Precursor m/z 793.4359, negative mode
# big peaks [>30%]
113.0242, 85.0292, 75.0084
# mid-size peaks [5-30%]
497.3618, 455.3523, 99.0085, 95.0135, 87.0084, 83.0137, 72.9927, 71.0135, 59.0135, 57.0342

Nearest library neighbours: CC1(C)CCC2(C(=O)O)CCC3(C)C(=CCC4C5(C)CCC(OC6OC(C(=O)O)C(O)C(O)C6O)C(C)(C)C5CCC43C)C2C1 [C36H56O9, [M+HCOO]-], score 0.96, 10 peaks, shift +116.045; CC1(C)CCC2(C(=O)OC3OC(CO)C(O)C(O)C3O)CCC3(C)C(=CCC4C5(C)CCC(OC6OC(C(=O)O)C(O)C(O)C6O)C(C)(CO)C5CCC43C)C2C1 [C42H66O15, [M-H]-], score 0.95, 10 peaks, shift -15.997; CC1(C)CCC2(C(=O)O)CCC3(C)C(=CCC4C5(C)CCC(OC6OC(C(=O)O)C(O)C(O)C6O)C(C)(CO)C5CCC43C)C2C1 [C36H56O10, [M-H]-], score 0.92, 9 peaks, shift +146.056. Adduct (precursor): [M-H]-. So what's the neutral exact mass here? 794.4453. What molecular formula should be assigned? C42H66O14. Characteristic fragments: 113.0242 = hexuronic-acid or hexose ring fragment; 59.0135 = acetate or sugar cross-ring ion. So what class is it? Prenol lipids / Terpene glycosides. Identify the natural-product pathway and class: Terpenoids > Triterpenoids > Oleanane triterpenoids. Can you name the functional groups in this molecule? carboxylic acid, ester, alcohol, glycoside. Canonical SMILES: CC12CCC3C(C)(C)C(OC4OC(C(=O)O)C(O)C(O)C4O)CCC3(C)C1CC=C1C3CC(C)(C)CCC3(C(=O)OC3OC(CO)C(O)C(O)C3O)CCC12C. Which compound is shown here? Wedelin. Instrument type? Orbitrap ID-X. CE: NCE 60%.
